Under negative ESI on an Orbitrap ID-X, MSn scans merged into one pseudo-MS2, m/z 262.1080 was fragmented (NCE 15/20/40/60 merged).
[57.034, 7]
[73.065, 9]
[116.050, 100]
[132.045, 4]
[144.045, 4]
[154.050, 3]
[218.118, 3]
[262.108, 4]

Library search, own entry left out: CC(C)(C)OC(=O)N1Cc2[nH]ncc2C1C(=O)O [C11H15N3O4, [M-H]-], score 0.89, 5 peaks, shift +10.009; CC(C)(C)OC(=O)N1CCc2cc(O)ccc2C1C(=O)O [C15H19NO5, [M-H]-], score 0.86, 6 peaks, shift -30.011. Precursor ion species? [M-H]-. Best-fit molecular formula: C14H17NO4. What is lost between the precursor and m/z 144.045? C5H10O3. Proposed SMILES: CC(C)(C)OC(=O)N1Cc2ccccc2C1C(=O)O.
